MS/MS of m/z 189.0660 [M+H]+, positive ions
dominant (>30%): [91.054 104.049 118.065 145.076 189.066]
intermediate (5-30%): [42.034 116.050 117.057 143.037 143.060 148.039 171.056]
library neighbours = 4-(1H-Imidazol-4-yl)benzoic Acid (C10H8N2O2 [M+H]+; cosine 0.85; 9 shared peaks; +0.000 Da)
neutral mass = 188.0586
candidate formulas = C10H8N2O2 (+0.8 ppm), C7H12ClF3 (+4.0 ppm), C5H11F3N2S (-4.2 ppm)
formula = C10H8N2O2
fragments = 171.056 C10H7N2O+, 145.076 C9H9N2+, 143.060 C9H7N2+
neutral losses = H2O (water) to 171.056; CO2 (carbon dioxide) to 145.076; CH2O2 (formic acid (or H2O + CO)) to 143.060
smiles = O=C(O)c1ccc(-n2ccnc2)cc1
name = 4-(1H-Imidazol-1-yl)benzoic acid
instrument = Orbitrap ID-X
collision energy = NCE 45%
